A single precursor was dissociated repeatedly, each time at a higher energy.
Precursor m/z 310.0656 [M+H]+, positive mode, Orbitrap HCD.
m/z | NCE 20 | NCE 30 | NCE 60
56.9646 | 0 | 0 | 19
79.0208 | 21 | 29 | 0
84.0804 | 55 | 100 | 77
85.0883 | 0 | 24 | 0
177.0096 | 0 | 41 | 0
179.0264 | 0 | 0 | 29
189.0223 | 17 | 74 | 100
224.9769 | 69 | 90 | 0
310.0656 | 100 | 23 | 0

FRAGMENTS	224.9769 C10H6ClO2S+; 85.0883 C5H11N+; 84.0804 C5H10N+
FORMULA	C15H16ClNO2S
SMILES	O=S(=O)(c1ccc(Cl)c2ccccc12)N1CCCCC1
